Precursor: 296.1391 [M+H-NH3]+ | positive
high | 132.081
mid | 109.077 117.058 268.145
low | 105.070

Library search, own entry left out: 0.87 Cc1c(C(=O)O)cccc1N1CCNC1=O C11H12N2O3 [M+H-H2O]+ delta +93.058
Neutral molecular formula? C17H20N4O2
Identify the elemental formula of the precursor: C17H18N3O2+
Interpreted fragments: 268.145 C16H18N3O+, 132.081 C9H10N+, 109.077 C6H9N2+
Substructure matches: amide; benzene ring; pyrazole
Best-matching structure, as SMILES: Cc1n[nH]c(C)c1CC(=O)N1CCc2ccccc2C1C(N)=O
MS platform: Bruker timsTOF Pro 2
CE: 20/40/60 eV combined
Collision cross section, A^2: 165.8
